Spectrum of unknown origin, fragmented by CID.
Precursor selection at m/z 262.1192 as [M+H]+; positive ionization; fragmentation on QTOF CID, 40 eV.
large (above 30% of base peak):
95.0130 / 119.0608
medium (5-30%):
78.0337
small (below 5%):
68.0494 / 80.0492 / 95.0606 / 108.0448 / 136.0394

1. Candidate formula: C13H15N3O3
2. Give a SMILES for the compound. COC1CC(c2ncc[nH]2)N(C(=O)c2ccoc2)C1
